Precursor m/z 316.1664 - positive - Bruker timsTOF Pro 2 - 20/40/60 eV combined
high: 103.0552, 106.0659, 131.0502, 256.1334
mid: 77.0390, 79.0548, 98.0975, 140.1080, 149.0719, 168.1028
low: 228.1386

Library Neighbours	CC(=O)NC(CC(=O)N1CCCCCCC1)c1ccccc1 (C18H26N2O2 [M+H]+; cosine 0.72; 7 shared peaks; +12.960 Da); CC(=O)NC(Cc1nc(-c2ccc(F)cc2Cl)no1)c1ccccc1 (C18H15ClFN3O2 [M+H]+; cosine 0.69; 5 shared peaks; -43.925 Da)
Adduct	[M+H-NH3]+
Neutral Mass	332.1848
Formula	C17H24N4O3
Rdbe	8
Smiles	NC(=O)CN(C(=O)CC(NC(N)=O)c1ccccc1)C1CCCC1
